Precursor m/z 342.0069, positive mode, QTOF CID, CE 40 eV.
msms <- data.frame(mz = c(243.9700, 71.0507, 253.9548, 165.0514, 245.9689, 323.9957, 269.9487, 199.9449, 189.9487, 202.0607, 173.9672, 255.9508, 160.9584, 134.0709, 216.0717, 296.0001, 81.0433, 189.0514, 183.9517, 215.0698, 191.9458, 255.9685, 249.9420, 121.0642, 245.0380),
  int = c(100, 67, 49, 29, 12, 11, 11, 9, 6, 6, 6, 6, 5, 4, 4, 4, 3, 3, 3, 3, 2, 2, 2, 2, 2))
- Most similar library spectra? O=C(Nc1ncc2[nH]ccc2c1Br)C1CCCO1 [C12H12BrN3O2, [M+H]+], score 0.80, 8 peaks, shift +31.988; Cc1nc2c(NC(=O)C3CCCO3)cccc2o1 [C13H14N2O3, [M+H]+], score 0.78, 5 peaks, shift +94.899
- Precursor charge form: [M+H]+
- Identify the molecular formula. C10H11BrF3N3O2
- PRECURSOR_FORMULA: C10H12BrF3N3O2+
- Major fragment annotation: 323.9957 C10H10BrF3N3O+, 296.0001 C9H10BrF3N3+, 269.9487 C6H4BrF3N3O+, 243.9700 C5H6BrF3N3+, 199.9449 C5H3BrN3O+, 134.0709 C7H8N3+, 71.0507 C4H7O+
- Which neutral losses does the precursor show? H2O (water) to 323.9957
- Contained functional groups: amide, pyrazole, trifluoromethyl, aryl bromide
- Translate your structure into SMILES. O=C(Nc1nn(CC(F)(F)F)cc1Br)C1CCCO1
